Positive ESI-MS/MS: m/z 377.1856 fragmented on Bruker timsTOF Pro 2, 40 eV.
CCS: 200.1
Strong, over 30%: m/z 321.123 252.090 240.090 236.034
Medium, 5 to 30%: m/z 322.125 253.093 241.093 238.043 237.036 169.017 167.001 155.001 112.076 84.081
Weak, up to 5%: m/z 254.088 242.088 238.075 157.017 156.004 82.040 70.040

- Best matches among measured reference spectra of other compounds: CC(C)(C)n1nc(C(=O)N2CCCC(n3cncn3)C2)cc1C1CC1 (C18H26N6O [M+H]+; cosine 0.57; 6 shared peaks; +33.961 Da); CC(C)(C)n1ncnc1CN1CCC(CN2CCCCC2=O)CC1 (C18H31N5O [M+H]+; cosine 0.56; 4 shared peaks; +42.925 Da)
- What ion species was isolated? [M+H]+
- Suggest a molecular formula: C18H25ClN6O
- Diagnostic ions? 84.081 = tetrahydropyridinium (piperidine type)
- 2D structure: CC(C)(C)n1ncnc1CNc1ncc(C(=O)N2CCCCC2)cc1Cl
- Name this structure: N-[(1-tert-butyl-1H-1,2,4-triazol-5-yl)methyl]-3-chloro-5-(piperidine-1-carbonyl)pyridin-2-amine
